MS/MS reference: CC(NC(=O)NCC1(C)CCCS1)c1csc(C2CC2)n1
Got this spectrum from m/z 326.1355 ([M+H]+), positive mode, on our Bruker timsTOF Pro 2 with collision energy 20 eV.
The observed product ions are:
strong (>30%): 195.0591 [C9H11N2OS+] 169.0800 [C8H13N2S+] 152.0536 [C8H10NS+]
medium (5-30%): 326.1363 [C15H24N3OS2+] 115.0583 [C6H11S+]
Collision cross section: 178.8
